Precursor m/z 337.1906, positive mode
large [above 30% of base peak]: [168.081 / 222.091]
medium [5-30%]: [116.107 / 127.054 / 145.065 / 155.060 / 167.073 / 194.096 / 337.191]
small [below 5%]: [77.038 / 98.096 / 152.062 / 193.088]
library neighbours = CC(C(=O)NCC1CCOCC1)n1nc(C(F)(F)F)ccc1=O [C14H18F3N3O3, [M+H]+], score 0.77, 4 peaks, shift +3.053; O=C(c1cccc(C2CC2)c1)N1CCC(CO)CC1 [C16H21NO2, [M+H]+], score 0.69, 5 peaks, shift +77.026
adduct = [M+H]+
candidate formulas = C11H22F2N8O2 (-0.2 ppm), C18H28ClF3 (+0.5 ppm), C13H28N4O4S (+0.6 ppm), C21H24N2O2 (-1.4 ppm), C15H30Cl2N4 (-4.3 ppm); 16 CHNOPSFCl formulas within 5 ppm
formula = C21H24N2O2
rdbe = 11
smiles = CC12CCC(C(=O)Nc3ccccc3-n3cccc3)(CC1=O)C2(C)C
name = 4,7,7-trimethyl-3-oxo-N-[2-(1H-pyrrol-1-yl)phenyl]bicyclo[2.2.1]heptane-1-carboxamide
instrument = Orbitrap ID-X, MSn scans merged into one pseudo-MS2
collision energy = merged NCE 20/30/40/60
